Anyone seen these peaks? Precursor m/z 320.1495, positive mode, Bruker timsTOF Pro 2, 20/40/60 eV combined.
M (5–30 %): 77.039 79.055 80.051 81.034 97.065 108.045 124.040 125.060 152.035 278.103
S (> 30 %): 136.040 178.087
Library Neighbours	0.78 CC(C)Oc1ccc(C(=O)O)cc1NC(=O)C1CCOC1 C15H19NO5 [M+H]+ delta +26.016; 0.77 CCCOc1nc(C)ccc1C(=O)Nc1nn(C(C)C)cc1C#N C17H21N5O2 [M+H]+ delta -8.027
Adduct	[M+H]+
Formula	C17H21NO5
Fragments	178.087 C10H12NO2+, 136.040 C7H6NO2+, 125.060 C7H9O2+, 108.045 C6H6NO+, 97.065 C6H9O+, 81.034 C5H5O+, 79.055 C6H7+, 77.039 C6H5+
Smiles	CC(C)Oc1ccc(C(=O)O)cc1NC(=O)C1CC2CCC1O2
